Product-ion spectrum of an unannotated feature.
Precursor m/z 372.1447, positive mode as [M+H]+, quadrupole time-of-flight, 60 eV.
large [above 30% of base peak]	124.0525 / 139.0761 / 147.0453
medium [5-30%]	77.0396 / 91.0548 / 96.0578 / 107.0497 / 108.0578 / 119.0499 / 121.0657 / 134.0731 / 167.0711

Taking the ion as [M+H]+, the neutral mass is 372.1447 - 1.0073 = 371.1374 Da.
Of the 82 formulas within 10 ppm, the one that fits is C20H21NO6 (+1.4 ppm, RDBE 11).
Consistent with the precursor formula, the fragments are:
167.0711 C9H11O3+, loss of C11H11NO3
147.0453 C9H7O2+, loss of C11H15NO4
139.0761 C8H11O2+, loss of C12H11NO4
124.0525 C7H8O2+, loss of C13H14NO4
108.0578 C7H8O+, loss of C13H14NO5
Best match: COc1ccc(C(CC(=O)O)NC(=O)c2ccc3c(c2)CCO3)cc1OC [C20H21NO6]
Without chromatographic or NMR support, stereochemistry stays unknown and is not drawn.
